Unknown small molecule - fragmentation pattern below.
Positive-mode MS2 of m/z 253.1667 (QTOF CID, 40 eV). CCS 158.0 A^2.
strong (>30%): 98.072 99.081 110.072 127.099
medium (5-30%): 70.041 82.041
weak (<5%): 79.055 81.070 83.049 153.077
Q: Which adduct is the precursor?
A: [M+H]+
Q: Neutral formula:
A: C12H20N4O2
Q: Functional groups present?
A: amide
Q: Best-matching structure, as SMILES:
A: CCn1ncnc1CNC(=O)C1CCCOC1C
